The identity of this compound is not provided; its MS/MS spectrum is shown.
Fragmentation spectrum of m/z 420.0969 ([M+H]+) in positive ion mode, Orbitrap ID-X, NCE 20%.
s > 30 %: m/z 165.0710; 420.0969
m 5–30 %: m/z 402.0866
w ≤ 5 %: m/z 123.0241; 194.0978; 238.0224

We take [M+H]+, so the intact neutral weighs 420.0969 - 1.0073 = 419.0896 Da.
Elemental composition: C21H23BrFNO2, 0.0 ppm, RDBE 10.
Here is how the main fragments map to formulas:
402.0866 C21H22BrFNO+, loss of water (H2O)
165.0710 C10H10FO+, loss of C11H14BrNO
Suggested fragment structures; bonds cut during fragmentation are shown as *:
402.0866 *C1(c2ccc(Br)cc2)CCN(CCCC(=O)c2ccc(F)cc2)CC1
165.0710 *CCCC(=O)c1ccc(F)cc1
What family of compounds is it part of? Organic oxygen compounds > Organooxygen compounds > Carbonyl compounds
The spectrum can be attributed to bromperidol, C21H23BrFNO2, c1cc(C(=O)CCCN2CCC(O)(c3ccc(Br)cc3)CC2)ccc1F.
